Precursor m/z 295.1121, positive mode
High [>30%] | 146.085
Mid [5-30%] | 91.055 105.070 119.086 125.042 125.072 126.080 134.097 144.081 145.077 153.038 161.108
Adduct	[M+H]+
Neutral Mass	294.1038
Formula	C14H18N2O3S
Precursor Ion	C14H19N2O3S+
Rdbe	7
Smiles	CCCc1nc(CS(=O)(=O)c2ccc(C)c(C)c2)no1
Instrument	Bruker timsTOF Pro 2
Collision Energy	40 eV
Ccs	169.2
